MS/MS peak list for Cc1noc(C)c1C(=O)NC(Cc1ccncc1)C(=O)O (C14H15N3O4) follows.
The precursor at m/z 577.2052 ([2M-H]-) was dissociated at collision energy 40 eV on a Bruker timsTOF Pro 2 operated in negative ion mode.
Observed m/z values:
strong (>30%): 288.0983
medium (5-30%): 139.0496 139.0534 148.0396 244.1077
weak (<5%): 92.0485 151.0521
CCS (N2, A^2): 230.3
